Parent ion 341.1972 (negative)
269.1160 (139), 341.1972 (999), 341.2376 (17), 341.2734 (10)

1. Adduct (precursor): [M-H]-
2. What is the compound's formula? C19H26N4O2
3. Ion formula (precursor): C19H25N4O2-
4. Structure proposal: c1cc(OCCN(C)C)ccc1NC(=O)c1n[nH]c2c1CCCCC2
5. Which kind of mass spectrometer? Orbitrap ID-X
6. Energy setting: NCE 20%
